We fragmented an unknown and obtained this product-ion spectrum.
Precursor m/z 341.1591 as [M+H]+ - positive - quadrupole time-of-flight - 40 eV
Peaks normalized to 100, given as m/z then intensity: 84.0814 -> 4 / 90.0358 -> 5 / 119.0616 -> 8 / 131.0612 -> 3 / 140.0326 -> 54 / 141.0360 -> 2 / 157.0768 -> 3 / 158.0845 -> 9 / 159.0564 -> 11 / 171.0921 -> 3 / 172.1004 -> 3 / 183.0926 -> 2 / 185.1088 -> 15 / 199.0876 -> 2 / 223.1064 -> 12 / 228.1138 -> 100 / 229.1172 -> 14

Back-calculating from [M+H]+, 341.1591 - 1.0073 yields a neutral mass of 340.1518 Da.
Filtering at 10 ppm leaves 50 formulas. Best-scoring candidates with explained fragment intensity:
C11H17FN10O2 -0.5 ppm, 100%
C13H20F4N4O2 -1.2 ppm, 99%
C16H19F3N4O +2.1 ppm, 99%
C14H16N10O +2.8 ppm, 100%
C9H22FN8O3P -5.4 ppm, 100%
On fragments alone C16H19F3N4O and C14H16N10O are a draw. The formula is C16H19F3N4O (+2.1 ppm, RDBE 8).
Fragment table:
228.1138 C13H14N3O+, loss of C3H6F3N
223.1064 C9H14F3N2O+, loss of C7H6N2
185.1088 C9H14FN2O+, loss of C7H6F2N2
172.1004 C8H13FN2O+, loss of C8H7F2N2
158.0845 C7H11FN2O+, loss of C9H9F2N2
140.0326 C4H5F3NO+, loss of C12H15N3
84.0814 C5H10N+, loss of C11H10F3N3O; tetrahydropyridinium (piperidine type)
Likely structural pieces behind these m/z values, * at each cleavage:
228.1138 *C(=O)N1CCCCC1c1nc2ccccc2[nH]1
223.1064 *C1CCCCN1C(=O)N(C)CC(F)(F)F
140.0326 *C(=O)N(C)CC(F)(F)F
84.0814 *C1CCCCN1*
Confirmed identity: 2-(1H-1,3-benzodiazol-2-yl)-N-methyl-N-(2,2,2-trifluoroethyl)piperidine-1-carboxamide, C16H19F3N4O, CN(CC(F)(F)F)C(=O)N1CCCCC1c1nc2ccccc2[nH]1
